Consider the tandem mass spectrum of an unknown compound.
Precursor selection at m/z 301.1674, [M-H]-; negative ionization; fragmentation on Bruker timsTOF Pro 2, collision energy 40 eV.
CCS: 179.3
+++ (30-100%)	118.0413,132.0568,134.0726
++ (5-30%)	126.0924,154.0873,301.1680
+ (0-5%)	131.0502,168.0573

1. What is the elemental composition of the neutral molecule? C16H22N4O2
2. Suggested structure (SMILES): C1(c2nccnc2NC(=O)C2CC(=O)N(C(C)(C)C)C2)CC1
3. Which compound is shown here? 1-tert-butyl-N-(3-cyclopropylpyrazin-2-yl)-5-oxopyrrolidine-3-carboxamide
